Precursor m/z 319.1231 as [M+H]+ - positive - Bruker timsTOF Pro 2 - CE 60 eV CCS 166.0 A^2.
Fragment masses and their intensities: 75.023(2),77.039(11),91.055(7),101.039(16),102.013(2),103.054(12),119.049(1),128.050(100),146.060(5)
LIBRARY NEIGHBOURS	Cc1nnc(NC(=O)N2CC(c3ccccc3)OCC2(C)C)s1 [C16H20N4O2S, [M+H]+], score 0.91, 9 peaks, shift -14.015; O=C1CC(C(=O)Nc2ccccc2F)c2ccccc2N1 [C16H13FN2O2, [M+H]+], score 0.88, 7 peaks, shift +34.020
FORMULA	C15H18N4O2S
FRAGMENTS	128.050 C9H6N+, 103.054 C8H7+, 101.039 C8H5+, 91.055 C7H7+, 77.039 C6H5+
DIAGNOSTIC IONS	91.055 = benzyl/tropylium; 77.039 = phenyl
SMILES	CC1(C)COC(c2ccccc2)CN1C(=O)Nc1nncs1
NAME	5,5-dimethyl-2-phenyl-N-(1,3,4-thiadiazol-2-yl)morpholine-4-carboxamide
